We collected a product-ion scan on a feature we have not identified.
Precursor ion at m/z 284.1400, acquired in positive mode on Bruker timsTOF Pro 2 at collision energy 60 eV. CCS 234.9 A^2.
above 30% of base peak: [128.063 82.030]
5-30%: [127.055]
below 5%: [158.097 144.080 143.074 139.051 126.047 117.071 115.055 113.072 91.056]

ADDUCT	[M+H]+
NEUTRAL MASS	283.1321
FORMULA	C16H17N3O2
RDBE	10
GROUPS	urea; benzene ring
SMILES	CN(Cc1ccon1)C(=O)NC1C2Cc3ccccc3C21
